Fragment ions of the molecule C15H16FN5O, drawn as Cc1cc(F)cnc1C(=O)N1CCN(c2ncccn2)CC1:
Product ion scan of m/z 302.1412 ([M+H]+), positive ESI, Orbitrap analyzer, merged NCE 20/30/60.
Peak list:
83.029 47
110.040 72 C6H5FN+
122.071 71 C6H8N3+
128.050 999
137.051 93 C7H6FN2+
138.035 37 C7H5FNO+
156.045 424
163.098 39 C8H11N4+
181.077 288 C9H10FN2O+
259.099 20 C13H12FN4O+
302.141 580 C15H17FN5O+
